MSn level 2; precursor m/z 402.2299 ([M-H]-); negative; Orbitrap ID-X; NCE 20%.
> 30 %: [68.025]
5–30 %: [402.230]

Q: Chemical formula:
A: C24H29N5O
Q: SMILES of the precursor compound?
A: CC1CCN(C(CNC(=O)c2ccccc2Cn2cncn2)c2ccccc2)CC1
